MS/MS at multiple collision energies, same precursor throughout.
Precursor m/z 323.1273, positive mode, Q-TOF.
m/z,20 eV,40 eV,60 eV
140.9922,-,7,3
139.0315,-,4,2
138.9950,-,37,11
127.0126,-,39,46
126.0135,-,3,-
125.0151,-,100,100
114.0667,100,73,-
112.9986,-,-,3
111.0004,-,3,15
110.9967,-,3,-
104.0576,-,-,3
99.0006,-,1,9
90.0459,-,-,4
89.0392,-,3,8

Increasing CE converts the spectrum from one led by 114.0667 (C4H8N3O+) to one led by 125.0151 (C7H6Cl+).
Q: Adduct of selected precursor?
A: [M+H]+
Q: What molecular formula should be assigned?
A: C15H19ClN4O2
Q: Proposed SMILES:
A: Cc1nc(CNC(=O)NCC(C)(C)c2ccccc2Cl)no1
Q: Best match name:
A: 1-[2-(2-chlorophenyl)-2-methylpropyl]-3-[(5-methyl-1,2,4-oxadiazol-3-yl)methyl]urea
